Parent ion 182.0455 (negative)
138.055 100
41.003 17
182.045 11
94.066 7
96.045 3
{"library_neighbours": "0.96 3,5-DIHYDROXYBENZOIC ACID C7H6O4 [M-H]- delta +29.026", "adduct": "[M-H]-", "formula": "C8H9NO4", "fragments": "138.055 C7H8NO2-; 96.045 C5H6NO-; 94.066 C6H8N-; 41.003 C2HO-", "smiles": "Cc1cc(O)cc(=O)n1CC(=O)O", "instrument": "Orbitrap ID-X", "collision_energy": "merged NCE 15/20/60"}
